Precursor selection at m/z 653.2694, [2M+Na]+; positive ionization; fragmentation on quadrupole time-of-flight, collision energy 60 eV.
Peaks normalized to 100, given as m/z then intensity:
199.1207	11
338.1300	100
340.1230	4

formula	C17H21N3OS
smiles	Cc1nc(CC(=O)N2CC(C)CN(C)c3ccccc32)cs1
